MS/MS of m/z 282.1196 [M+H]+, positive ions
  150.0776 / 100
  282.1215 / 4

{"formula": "C11H15N5O4", "neutral_losses": "C5H8O4 (an anhydropentose) to 150.0776", "class": "Purine nucleosides", "smiles": "Cn1cnc2c(ncn2C2OC(CO)C(O)C2O)c1=N", "name": "1-Methyladenosine", "reported_from": "Phaseolus vulgaris, Homo sapiens", "instrument": "Orbitrap ID-X", "collision_energy": "20% (normalized)"}
